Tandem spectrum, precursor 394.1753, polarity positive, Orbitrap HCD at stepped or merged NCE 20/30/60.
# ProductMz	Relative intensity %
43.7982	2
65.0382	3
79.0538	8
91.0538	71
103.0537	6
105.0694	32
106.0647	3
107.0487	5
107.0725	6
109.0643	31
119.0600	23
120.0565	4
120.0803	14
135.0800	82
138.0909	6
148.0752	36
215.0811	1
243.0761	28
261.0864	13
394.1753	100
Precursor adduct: [M+H]+. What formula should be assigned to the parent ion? C22H24N3O4+. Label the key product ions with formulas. 148.0752 C9H10NO+; 135.0800 C9H11O+; 109.0643 C7H9O+; 105.0694 C8H9+; 91.0538 C7H7+. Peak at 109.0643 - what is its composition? C7H9O+. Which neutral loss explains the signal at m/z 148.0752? C13H14N2O3. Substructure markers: 91.0538 = benzyl/tropylium. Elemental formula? C22H23N3O4. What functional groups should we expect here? amide; methoxy; benzene ring. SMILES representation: C(Cc1ccccc1OC)NC(=O)c1nn(-c2ccccc2C)c(=O)cc1OC.
